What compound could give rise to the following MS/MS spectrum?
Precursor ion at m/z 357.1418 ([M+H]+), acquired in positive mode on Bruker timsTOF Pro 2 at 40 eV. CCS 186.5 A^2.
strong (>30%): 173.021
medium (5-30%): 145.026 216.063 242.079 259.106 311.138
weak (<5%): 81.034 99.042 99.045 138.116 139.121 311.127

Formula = C17H19F3N2O3
Smiles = C(C(=O)O)(C1CC1)N1CCN(C(=O)c2cccc(C(F)(F)F)c2)CC1
